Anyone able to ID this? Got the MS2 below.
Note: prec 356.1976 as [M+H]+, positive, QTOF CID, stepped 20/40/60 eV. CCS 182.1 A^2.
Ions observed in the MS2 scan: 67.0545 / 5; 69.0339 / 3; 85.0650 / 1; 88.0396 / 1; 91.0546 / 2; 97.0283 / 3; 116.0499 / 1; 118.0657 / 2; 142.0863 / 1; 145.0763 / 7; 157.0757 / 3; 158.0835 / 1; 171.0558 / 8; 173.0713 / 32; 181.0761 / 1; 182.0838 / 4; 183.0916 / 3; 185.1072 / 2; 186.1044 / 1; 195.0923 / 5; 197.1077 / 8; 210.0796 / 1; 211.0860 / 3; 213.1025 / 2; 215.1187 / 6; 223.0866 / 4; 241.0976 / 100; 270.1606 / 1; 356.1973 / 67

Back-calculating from [M+H]+, 356.1976 - 1.0073 yields a neutral mass of 355.1903 Da.
For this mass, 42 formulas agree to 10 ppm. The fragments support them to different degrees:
C20H25N3O3 +2.1 ppm, 100%
C16H29F3NO2P +4.3 ppm, 81%
C13H22FN9O2 +6.4 ppm, 87%
The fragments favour C20H25N3O3 (+2.1 ppm; RDBE 10).
Can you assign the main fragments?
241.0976 C14H13N2O2+, loss of C6H13NO
215.1187 C13H15N2O+, loss of C7H11NO2
197.1077 C13H13N2+, loss of C7H13NO3
195.0923 C13H11N2+, loss of C7H15NO3
173.0713 C10H9N2O+, loss of C10H17NO2
171.0558 C10H7N2O+, loss of C10H19NO2
145.0763 C9H9N2+, loss of C11H17NO3
The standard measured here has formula C20H25N3O3 and structure CN(CC1CC(O)C1)C(=O)C1CCOC1c1nccn1-c1ccccc1.
